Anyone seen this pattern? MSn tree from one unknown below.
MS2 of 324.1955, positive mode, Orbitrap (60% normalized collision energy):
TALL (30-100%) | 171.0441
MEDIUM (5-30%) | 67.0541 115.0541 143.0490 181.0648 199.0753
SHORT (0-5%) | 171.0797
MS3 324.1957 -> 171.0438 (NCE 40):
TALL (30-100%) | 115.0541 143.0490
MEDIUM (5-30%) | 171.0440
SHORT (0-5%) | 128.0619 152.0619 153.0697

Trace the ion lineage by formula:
C21H26NO2+ -(C10H19N)-> C11H7O2+
adduct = [M+H]+
formula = C21H25NO2
smiles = CCOc1ccc2ccccc2c1C(=O)NCCC1=CCCCC1
